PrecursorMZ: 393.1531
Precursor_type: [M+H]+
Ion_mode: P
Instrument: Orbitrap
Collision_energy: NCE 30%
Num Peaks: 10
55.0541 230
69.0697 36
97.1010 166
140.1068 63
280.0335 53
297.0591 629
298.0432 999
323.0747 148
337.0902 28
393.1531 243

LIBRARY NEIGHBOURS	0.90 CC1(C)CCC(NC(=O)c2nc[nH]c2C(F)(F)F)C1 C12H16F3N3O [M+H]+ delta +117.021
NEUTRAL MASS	392.1460
FORMULA	C19H19F3N4O2
GROUPS	amide; piperidine; furan; pyrazole; pyrimidine; trifluoromethyl
SMILES	CC1CCCC(C)N1C(=O)c1cc2nc(-c3ccco3)cc(C(F)(F)F)n2n1
